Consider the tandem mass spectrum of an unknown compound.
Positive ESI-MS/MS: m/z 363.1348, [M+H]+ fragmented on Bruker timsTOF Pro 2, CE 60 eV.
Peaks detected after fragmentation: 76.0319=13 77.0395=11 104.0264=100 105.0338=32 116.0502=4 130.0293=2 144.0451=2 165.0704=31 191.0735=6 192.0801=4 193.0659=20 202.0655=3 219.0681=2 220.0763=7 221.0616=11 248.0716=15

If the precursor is [M+H]+, then M = 363.1348 - 1.0073 = 362.1275 Da.
For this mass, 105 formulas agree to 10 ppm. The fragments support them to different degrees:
C14H18N8O2S +0.5 ppm, 99%
C21H18N2O4 +2.4 ppm, 100%
C11H16F2N8O4 +3.5 ppm, 99%
Fragment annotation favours C21H18N2O4, with a +2.4 ppm error and RDBE of 14.
How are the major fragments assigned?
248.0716 C16H10NO2+, loss of C5H9NO2
105.0338 C7H5O+, loss of C14H14N2O3; benzoyl
104.0264 C7H4O+, loss of C14H15N2O3
77.0395 C6H5+, loss of C15H14N2O4; phenyl
76.0319 C6H4+, loss of C15H15N2O4
Which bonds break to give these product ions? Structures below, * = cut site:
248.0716 *C(=O)c1ccccc1-c1ncc(-c2ccccc2)o1
105.0338 *C(=O)c1ccccc1*
104.0264 *C(=O)c1ccccc1*
77.0395 *c1ccccc1
Our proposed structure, O=C(O)C1CCN(C(=O)c2ccccc2-c2ncc(-c3ccccc3)o2)C1, matches the formula C21H18N2O4.
